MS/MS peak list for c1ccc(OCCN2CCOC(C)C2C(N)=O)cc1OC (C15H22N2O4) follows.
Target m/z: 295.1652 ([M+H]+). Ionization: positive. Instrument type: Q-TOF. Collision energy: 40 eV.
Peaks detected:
126.092:100[C7H12NO+] 99.069:27[C5H9NO+] 250.144:24[C14H20NO3+] 98.061:22[C5H8NO+] 151.076:14[C9H11O2+] 142.087:5[C7H12NO2+] 123.081:5[C8H11O+] 84.045:4[C4H6NO+] 91.055:4[C7H7+] 84.081:3[C5H10N+] 98.097:3[C6H12N+] 112.077:3[C6H10NO+] 108.081:3[C7H10N+] 108.057:3[C7H8O+] 107.050:3[C7H7O+] 133.065:2[C9H9O+] 136.053:2[C8H8O2+] 119.049:2[C8H7O+] 82.066:2[C5H8N+]
